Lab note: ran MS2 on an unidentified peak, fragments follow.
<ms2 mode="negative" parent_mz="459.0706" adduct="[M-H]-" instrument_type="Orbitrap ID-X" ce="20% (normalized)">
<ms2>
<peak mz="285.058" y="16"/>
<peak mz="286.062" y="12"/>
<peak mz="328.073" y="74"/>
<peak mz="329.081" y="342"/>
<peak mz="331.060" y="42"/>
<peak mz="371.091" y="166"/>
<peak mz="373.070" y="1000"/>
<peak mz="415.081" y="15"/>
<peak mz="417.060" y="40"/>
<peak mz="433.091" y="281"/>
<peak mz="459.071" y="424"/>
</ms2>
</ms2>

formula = C25H16O9
smiles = c1cc(OC(C)=O)cc2c1C1(OC(=O)c3cc(C(=O)O)ccc31)c1ccc(OC(C)=O)cc1O2
name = 5-Carboxyfluorescein diacetate
